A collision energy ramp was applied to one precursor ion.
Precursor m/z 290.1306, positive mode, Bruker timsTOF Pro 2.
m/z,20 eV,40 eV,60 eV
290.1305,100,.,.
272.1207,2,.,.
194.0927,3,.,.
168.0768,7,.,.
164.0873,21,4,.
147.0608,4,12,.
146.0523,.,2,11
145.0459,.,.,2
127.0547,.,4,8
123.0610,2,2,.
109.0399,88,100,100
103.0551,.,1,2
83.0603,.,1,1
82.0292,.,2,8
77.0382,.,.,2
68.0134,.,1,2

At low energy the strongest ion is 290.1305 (C15H17FN3O2+), but at high energy 109.0399 (C5H5N2O+) outgrows it.
Adduct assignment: [M+H]+. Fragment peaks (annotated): 164.0873 C10H11FN+; 147.0608 C10H8F+; 146.0523 C10H7F+; 109.0399 C5H5N2O+. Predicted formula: C15H16FN3O2. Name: 5-(4-fluorophenyl)-1-(5-methyl-1H-pyrazole-4-carbonyl)pyrrolidin-3-ol. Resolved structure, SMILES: OC1CC(c2ccc(F)cc2)N(C(=O)c2cn[nH]c2C)C1.
